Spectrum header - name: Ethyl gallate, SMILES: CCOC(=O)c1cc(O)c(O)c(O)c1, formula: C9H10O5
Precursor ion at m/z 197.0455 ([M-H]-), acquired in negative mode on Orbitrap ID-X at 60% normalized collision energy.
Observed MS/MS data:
strong (>30%): 78.011 124.016 125.024
medium (5-30%): 69.034 97.029 106.006 111.008 123.008 139.003 140.011
weak (<5%): 81.034 136.988
